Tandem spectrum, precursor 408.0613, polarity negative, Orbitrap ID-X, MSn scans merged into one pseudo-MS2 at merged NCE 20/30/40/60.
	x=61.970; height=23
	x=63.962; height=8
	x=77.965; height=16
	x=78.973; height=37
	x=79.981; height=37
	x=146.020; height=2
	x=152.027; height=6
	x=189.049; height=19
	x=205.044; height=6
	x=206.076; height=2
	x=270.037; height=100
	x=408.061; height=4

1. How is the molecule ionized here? [M-H]-
2. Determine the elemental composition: C18H20ClN3O2S2
3. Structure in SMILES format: Cc1cc(-c2c(C)sc(C)c2S(=O)(=O)NCCc2ccc(Cl)cc2)n[nH]1
4. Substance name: N-[2-(4-CHLOROPHENYL)ETHYL]-2,5-DIMETHYL-4-(3-METHYL-1H-PYRAZOL-5-YL)THIOPHENE-3-SULFONAMIDE
